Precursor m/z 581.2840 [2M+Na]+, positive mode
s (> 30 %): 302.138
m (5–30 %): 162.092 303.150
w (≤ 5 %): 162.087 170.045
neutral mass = 279.1471
formula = C15H21NO4
fragments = 162.092 C10H12NO+, 162.087 C8H13NNaO+
rdbe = 6
smiles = Cc1cc(C(=O)N2CCCCC2CCC(=O)O)c(C)o1
instrument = Bruker timsTOF Pro 2
collision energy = 60 eV
ccs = 236.3
